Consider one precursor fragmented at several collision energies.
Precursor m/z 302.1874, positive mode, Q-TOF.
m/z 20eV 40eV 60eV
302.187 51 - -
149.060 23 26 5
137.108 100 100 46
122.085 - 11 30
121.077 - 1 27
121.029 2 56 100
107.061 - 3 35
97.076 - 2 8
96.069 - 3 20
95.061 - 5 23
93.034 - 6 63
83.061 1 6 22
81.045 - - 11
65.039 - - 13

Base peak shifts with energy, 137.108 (C8H13N2+) first, then 121.029 (C7H5O2+) at the top of the ramp.
By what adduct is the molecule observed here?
[M+H]+
Major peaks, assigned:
149.060 C9H9O2+; 137.108 C8H13N2+; 122.085 C7H10N2+; 121.077 C7H9N2+; 121.029 C7H5O2+; 96.069 C5H8N2+; 95.061 C5H7N2+; 93.034 C6H5O+
What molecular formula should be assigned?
C17H23N3O2
In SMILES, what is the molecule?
O(CC)c1ccc(C(=O)NC(c2nccn2C)C(C)C)cc1
